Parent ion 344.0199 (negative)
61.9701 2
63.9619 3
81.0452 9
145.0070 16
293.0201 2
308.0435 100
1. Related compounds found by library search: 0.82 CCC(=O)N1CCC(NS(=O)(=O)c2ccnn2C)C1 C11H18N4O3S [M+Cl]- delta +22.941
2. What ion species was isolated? [M+Cl]-
3. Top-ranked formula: C9H10F3N5O2S
4. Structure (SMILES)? Cn1cc(S(=O)(=O)Nc2cn(C)nc2C(F)(F)F)cn1
5. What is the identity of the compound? 1-methyl-N-[1-methyl-3-(trifluoromethyl)-1H-pyrazol-4-yl]-1H-pyrazole-4-sulfonamide
6. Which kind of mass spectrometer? Orbitrap ID-X
7. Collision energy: stepped or merged NCE 15/20/60
